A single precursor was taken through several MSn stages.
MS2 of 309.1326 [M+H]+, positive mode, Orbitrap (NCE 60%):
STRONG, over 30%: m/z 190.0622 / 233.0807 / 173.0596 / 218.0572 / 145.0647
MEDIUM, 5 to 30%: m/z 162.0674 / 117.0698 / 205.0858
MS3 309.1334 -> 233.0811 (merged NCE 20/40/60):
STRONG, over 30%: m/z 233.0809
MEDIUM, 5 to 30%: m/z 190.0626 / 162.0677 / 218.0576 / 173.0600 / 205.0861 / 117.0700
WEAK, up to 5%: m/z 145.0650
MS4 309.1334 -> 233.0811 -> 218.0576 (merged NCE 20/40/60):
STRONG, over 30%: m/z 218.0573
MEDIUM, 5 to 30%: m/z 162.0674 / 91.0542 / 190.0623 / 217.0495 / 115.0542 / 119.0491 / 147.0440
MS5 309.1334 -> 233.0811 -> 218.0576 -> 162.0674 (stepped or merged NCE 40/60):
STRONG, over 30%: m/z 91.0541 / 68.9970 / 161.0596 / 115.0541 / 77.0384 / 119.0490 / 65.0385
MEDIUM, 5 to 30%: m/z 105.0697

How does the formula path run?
C16H21O6+ -(C3H8O2)-> C13H13O4+ -(CH3)-> C12H10O4+ -(C2O2)-> C10H10O2+
Formula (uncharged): C16H20O6
Which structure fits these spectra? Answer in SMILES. COCCOCCc1c(C)c2cc(OC)c(O)cc2oc1=O
